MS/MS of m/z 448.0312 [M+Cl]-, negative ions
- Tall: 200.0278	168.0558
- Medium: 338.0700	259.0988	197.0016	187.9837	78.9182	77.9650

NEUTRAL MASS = 413.0616
FORMULA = C18H15N5O3S2
GROUPS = amide; sulfonamide; thioether; benzene ring; pyridine
SMILES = NS(=O)(=O)c1ccc(NC(=O)CSc2nnc3ccc4ccccc4n23)cc1
INSTRUMENT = Orbitrap ID-X
COLLISION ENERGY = NCE 60
